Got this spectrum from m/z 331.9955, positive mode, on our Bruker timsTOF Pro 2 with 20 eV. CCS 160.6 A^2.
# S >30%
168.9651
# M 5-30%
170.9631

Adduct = [M+H]+
Formula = C12H14BrNO3S
Smiles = C=CCNC(=O)CS(=O)(=O)Cc1ccc(Br)cc1
